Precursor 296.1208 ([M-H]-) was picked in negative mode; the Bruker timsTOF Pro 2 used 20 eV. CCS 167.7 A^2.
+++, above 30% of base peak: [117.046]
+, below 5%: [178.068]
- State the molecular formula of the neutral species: C17H16FN3O
- Determine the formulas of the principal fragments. 178.068 C10H9FNO-, 117.046 C7H5N2-
- What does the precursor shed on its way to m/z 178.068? C7H6N2
- Compound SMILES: CC(=O)NC(Cn1cnc2ccccc21)c1ccc(F)cc1
